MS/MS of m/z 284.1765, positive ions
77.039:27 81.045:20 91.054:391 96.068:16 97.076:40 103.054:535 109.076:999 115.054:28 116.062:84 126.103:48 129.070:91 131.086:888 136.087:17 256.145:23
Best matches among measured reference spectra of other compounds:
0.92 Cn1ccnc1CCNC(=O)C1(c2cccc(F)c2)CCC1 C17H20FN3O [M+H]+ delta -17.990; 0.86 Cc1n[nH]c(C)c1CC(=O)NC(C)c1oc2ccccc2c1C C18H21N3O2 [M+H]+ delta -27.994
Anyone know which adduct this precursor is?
[M+H]+
Elemental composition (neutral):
C17H21N3O
Annotated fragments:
131.086 C10H11+, 129.070 C10H9+, 109.076 C6H9N2+, 103.054 C8H7+, 91.054 C7H7+
Characteristic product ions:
77.039 = phenyl
Structure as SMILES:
n1(C)ccnc1CCNC(=O)C1(c2ccccc2)CCC1
Instrument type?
Bruker timsTOF Pro 2
CE:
40 eV
CCS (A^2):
169.3
